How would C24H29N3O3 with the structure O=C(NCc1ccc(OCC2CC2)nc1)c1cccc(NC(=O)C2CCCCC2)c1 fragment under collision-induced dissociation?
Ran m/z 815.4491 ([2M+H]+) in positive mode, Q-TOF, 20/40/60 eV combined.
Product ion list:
m/z:
108.046,162.092,230.118,244.109,247.145,301.192,354.182,408.230
RA:
0.08,0.08,0.10,0.05,0.29,0.19,0.36,1.00
ion:
C6H6NO+,C10H12NO+,C14H16NO2+,C13H14N3O2+,C14H19N2O2+,-,C20H24N3O3+,C24H30N3O3+
Ion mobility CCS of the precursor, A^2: 288.3
